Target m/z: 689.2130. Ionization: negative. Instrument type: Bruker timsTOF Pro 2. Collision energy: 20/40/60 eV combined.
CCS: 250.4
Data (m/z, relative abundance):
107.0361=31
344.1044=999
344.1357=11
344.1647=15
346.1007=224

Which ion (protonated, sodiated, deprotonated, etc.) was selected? [2M-H]-
Formula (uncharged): C15H16ClN7O
Elucidated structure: c1(C(=O)NC(C)(C)c2cccc(Cl)c2)nc(C)n(-c2nnc[nH]2)n1
Molecule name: N-[2-(3-chlorophenyl)propan-2-yl]-5-methyl-1-(4H-1,2,4-triazol-3-yl)-1H-1,2,4-triazole-3-carboxamide
